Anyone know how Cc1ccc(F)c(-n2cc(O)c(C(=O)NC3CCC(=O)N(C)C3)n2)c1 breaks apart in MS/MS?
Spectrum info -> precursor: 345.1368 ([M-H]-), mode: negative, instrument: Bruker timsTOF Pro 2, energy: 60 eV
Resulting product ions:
-----
109.0460 = 100.0 C7H6F-
89.0398 = 60.3 C7H5-
170.0498 = 6.0
131.0614 = 3.9
169.0413 = 2.5
149.0517 = 2.3 C8H6FN2-
65.9994 = 2.1
116.0521 = 2.1
-----
CCS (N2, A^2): 192.6
